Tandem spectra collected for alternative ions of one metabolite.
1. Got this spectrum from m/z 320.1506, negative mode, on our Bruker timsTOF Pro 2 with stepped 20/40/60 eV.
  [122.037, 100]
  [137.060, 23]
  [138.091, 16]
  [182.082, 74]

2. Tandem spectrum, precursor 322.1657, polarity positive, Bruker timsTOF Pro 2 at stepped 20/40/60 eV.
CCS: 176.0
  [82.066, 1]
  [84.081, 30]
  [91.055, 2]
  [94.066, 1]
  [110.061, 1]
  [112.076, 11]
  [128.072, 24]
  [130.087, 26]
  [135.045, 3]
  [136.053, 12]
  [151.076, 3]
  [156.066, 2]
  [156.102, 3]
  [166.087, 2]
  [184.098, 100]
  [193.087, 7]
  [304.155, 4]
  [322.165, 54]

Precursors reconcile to 321.1579 from 320.1506 as [M-H]-; 321.1584 from 322.1657 as [M+H]+.
- From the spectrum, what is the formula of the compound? C17H23NO5
- Note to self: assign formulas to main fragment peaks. from the [M+H]+ precursor, 184.098 C9H14NO3+; 136.053 C8H8O2+; 130.087 C6H12NO2+; 128.072 C6H10NO2+; 84.081 C5H10N+
- SMILES: COc1cc(C)ccc1OCCC(=O)N1CCCC(C(=O)O)C1
- Record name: 1-[3-(2-methoxy-4-methylphenoxy)propanoyl]piperidine-3-carboxylic acid
